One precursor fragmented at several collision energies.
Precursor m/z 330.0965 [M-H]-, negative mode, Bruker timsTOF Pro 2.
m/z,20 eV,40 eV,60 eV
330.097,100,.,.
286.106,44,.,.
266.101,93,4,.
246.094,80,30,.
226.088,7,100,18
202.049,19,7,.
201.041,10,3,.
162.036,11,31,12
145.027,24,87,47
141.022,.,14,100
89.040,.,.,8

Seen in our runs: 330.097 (C15H15F3NO4-) tops the low-energy scan, 141.022 (C9H3NO-) tops the high-energy scan.
Question: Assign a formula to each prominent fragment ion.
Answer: 286.106 C14H15F3NO2-, 226.088 C14H12NO2-, 202.049 C9H7F3NO-, 145.027 C7H4F3-, 141.022 C9H3NO-
Question: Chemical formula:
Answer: C15H16F3NO4
Question: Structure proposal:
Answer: O=C(O)CN(C(=O)c1cccc(C(F)(F)F)c1)C1CCOCC1
